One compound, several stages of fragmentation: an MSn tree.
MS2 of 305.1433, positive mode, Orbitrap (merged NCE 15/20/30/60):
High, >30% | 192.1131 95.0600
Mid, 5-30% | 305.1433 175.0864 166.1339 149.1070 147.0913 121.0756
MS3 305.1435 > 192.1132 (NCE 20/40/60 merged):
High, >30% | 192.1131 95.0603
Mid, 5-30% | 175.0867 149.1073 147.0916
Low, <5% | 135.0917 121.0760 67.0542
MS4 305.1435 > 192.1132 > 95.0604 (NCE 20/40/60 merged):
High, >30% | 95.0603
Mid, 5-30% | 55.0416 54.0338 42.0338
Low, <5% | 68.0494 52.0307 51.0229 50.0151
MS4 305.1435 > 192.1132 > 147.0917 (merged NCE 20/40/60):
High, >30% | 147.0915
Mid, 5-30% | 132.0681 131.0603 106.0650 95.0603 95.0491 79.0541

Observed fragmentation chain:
C15H21N4OS+ -(C5H7NS)-> C10H14N3O+ -(C5H7NO)-> C5H7N2+
C15H21N4OS+ -(C5H7NS)-> C10H14N3O+ -(CH3NO)-> C9H11N2+
Adduct	[M+H]+
Formula	C15H20N4OS
Smiles	Cc1cscc1NC(=O)N1CCCC(c2ccn(C)n2)C1
